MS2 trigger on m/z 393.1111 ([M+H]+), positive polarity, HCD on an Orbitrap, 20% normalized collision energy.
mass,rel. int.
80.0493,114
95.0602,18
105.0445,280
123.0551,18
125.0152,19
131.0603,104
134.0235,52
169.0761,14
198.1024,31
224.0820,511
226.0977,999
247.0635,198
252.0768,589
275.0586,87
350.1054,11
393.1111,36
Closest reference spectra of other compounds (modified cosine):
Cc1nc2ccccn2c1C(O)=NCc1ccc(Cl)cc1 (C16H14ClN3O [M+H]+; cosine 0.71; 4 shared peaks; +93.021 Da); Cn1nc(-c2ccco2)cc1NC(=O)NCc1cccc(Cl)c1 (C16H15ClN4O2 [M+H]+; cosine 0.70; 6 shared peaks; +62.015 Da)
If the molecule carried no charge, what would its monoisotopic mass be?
392.1040
Chemical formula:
C21H17ClN4O2
Enter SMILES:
O=C(NCc1cccc(Cl)c1)c1cccn1Cc1nc(-c2ccccc2)no1
